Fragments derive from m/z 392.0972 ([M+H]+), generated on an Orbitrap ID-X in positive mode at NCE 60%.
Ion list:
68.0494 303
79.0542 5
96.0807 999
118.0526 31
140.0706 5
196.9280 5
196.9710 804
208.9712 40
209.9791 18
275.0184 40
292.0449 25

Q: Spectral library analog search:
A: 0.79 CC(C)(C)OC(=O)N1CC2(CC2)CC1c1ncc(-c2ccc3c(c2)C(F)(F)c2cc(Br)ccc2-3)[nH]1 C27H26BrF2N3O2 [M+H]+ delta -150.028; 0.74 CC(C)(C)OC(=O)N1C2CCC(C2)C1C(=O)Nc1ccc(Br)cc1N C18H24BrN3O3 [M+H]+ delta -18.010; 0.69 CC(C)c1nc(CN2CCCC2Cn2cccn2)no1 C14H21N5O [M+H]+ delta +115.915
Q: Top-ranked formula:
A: C18H22BrN3O2
Q: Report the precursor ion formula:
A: C18H23BrN3O2+
Q: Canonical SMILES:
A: CC(C)(C)OC(=O)N1C2CCC(C2)C1c1nc2ccc(Br)cc2[nH]1
